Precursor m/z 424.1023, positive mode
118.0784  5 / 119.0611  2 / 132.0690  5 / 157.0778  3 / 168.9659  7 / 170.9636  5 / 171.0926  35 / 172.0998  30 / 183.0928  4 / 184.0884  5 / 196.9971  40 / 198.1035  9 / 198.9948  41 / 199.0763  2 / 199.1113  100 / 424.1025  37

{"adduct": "[M+H]+", "neutral_mass": "423.0946", "formula": "C22H22BrN3O", "smiles": "CC(C)(C(=O)N1CC=C(c2ccnc3[nH]ccc23)CC1)c1cccc(Br)c1", "instrument": "Bruker timsTOF Pro 2", "collision_energy": "40 eV", "ccs": "194.2"}
